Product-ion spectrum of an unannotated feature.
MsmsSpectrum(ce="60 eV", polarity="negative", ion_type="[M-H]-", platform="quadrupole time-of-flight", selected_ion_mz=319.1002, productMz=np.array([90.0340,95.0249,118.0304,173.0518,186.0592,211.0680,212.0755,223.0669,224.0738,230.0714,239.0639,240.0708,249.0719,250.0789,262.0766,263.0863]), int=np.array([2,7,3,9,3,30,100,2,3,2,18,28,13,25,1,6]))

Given [M-H]-, one obtains M = 319.1002 + 1.0073 = 320.1075 Da.
My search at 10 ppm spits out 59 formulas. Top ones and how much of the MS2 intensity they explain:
C18H13FN4O +0.4 ppm, 100%
C8H11F3N10O +1.7 ppm, 100%
C10H20N6O2S2 -4.5 ppm, 100%
Fragments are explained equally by C18H13FN4O and C8H11F3N10O; identified formula C18H13FN4O (+0.4 ppm, RDBE 14).
Diagnostic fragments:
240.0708 C14H9FN2O-, loss of C4H3N2
239.0639 C14H8FN2O-, loss of C4H4N2
212.0755 C13H9FN2-, loss of C5H3N2O
211.0680 C13H8FN2-, loss of C5H4N2O
95.0249 C4H3N2O-, loss of C14H9FN2
Parts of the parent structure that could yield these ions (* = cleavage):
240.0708 *Oc1ccc(-c2nc3cc(C)cc(F)c3[nH]2)cc1
239.0639 *Oc1ccc(-c2nc3cc(C)cc(F)c3[nH]2)cc1
212.0755 *c1ccc(-c2nc3cc(*)cc(F)c3[nH]2)cc1
211.0680 *c1ccc(-c2nc3cc(*)cc(F)c3[nH]2)cc1
With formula C18H13FN4O, the structure that explains the spectrum is c1(-c2ccc(Oc3cnccn3)cc2)nc2cc(C)cc(F)c2[nH]1.
